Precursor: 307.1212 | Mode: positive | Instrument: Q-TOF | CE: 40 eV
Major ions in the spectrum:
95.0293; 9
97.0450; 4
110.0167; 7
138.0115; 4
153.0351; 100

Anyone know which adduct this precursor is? [M+H]+
Deduce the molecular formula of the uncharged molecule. C14H15FN4O3
Peak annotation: 153.0351 C8H6FO2+, 97.0450 C6H6F+, 95.0293 C6H4F+
Unsaturation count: 9
Functional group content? amide; methoxy; benzene ring; aryl fluoride
Canonical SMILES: COc1ccc(F)cc1C(=O)NC1CCOC1c1ncn[nH]1
Compound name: 5-fluoro-2-methoxy-N-[(2R,3S)-2-(1H-1,2,4-triazol-5-yl)oxolan-3-yl]benzamide
